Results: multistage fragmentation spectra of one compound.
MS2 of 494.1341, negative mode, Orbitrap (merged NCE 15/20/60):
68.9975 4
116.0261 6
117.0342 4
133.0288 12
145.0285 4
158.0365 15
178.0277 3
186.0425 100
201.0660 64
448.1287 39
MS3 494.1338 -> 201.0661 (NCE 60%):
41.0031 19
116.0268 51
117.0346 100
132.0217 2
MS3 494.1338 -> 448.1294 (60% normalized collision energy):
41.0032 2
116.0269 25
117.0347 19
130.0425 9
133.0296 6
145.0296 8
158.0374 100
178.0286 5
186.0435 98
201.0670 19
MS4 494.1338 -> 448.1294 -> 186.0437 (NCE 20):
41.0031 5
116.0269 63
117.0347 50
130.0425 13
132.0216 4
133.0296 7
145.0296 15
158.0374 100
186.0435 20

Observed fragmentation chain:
C23H20F4N3O5- -(CH2O2)-> C22H18F4N3O3- -(C12H12F4NO)-> C10H6N2O2-
Q: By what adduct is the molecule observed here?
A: [M+HCOO]-
Q: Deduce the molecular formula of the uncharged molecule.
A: C22H19F4N3O3
Q: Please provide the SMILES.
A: COc1ccc(-c2ccc(=O)n(CCCC(=O)Nc3ccc(F)c(C(F)(F)F)c3)n2)cc1
